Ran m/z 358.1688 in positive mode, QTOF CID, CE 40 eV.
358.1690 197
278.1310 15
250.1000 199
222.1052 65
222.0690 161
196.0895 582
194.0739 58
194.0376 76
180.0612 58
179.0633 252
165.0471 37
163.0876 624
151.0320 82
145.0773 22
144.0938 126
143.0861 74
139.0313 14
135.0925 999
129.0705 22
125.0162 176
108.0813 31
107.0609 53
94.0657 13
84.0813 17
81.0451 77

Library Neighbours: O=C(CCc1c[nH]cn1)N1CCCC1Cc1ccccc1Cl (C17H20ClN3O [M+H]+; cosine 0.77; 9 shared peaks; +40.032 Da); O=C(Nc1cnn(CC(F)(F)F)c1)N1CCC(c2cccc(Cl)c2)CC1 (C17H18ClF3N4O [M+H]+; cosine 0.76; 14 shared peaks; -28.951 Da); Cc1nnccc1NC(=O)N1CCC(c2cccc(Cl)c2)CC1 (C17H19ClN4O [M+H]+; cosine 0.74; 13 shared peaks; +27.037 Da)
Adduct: [M+H]+
Formula: C20H24ClN3O
Groups: amide, benzene ring, piperidine, pyrazole, aryl chloride
Name: 5-[4-(4-chlorophenyl)piperidine-1-carbonyl]-4-methyl-4,5,6,7-tetrahydro-1H-indazole
Smiles: CC1c2cn[nH]c2CCC1C(=O)N1CCC(c2ccc(Cl)cc2)CC1
